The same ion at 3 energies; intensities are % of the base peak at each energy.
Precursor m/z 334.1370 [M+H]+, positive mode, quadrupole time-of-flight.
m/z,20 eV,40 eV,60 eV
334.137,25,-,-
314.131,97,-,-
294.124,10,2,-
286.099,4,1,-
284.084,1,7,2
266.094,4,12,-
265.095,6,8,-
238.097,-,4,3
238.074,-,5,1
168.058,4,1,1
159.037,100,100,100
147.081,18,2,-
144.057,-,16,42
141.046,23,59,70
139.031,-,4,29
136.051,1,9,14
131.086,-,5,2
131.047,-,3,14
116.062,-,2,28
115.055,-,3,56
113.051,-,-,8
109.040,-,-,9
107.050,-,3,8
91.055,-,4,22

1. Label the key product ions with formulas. 314.131 C17H17FN3O2+; 294.124 C17H16N3O2+; 266.094 C15H12N3O2+; 159.037 C6H5F2N2O+; 136.051 C6H6N3O+; 131.047 C9H7O+; 115.055 C9H7+
2. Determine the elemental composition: C17H17F2N3O2
3. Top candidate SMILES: c1(C(F)F)nn(C)cc1C(=O)N1Cc2ccc(O)cc2C2(CC2)C1
